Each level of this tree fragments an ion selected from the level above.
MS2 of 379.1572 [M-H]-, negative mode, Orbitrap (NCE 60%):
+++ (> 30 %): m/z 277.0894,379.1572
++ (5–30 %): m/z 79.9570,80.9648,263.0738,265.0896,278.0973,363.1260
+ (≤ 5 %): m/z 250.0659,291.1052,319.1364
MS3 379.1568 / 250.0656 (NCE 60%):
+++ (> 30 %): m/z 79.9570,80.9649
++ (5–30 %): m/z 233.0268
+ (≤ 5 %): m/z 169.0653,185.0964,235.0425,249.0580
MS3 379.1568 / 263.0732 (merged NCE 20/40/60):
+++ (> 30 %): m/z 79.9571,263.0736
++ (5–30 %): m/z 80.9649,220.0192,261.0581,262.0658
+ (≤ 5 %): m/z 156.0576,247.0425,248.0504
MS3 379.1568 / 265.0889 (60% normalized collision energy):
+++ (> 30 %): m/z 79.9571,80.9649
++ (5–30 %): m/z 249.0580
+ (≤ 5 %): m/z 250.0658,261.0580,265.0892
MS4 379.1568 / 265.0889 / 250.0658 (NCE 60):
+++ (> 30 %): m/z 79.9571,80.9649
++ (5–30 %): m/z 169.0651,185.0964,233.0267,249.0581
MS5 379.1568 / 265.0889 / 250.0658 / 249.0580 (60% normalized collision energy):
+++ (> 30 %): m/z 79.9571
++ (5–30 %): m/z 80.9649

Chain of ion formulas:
C20H27O5S-, minus C7H13O2 gives C13H14O3S-
C20H27O5S-, minus C6H12O2 gives C14H15O3S-
C20H27O5S-, minus C6H10O2 gives C14H17O3S-, minus CH3 gives C13H14O3S-, minus H gives C13H13O3S-
formula: C20H28O5S
class: Prenol lipids / Diterpenoids
smiles: C1CC2C(C)(C(=O)O)CCCC2(C)c2cc(S(=O)(=O)O)c(C(C)C)cc21
name: Ecabet
